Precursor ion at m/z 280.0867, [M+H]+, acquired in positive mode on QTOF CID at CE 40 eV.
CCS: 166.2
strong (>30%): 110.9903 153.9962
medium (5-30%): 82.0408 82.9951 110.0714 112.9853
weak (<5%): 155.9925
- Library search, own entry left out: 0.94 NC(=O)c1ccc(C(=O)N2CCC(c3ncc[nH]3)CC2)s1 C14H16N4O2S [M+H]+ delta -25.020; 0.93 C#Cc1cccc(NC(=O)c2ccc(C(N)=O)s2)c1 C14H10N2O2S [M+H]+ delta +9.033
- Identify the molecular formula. C11H13N5O2S
- Top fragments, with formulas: 153.9962 C6H4NO2S+; 110.9903 C5H3OS+; 110.0714 C5H8N3+
- Proposed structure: CCn1ncnc1CNC(=O)c1ccc(C(N)=O)s1
